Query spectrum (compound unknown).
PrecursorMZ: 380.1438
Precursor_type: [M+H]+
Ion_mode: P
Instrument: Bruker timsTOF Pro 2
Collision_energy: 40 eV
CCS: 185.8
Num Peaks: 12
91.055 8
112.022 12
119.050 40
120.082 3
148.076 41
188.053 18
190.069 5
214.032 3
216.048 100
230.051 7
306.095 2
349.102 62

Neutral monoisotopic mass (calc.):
379.1354
What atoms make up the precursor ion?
C21H22N3O2S+
Main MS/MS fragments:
349.102 C20H17N2O2S+; 216.048 C12H10NOS+; 148.076 C9H10NO+
Which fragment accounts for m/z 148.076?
C9H10NO+
Losses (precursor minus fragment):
CH5N (methylamine) to 349.102
Which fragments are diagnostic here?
91.055 = benzyl/tropylium
Formula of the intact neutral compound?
C21H21N3O2S
How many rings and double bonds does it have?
13
Annotated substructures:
amide; benzene ring; thiazole
Deduced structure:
CNC(=O)c1cccc(CNC(=O)c2sc(Cc3ccccc3)nc2C)c1
